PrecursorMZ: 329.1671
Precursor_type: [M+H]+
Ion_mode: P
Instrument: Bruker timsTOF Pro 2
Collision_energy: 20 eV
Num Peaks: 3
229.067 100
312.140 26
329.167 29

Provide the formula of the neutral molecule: C19H21FN2O2. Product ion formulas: 312.140 C19H19FNO2+, 229.067 C14H10FO2+. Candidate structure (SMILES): COc1ccc(-c2ccc(C(=O)N3CCCC(N)C3)c(F)c2)cc1.
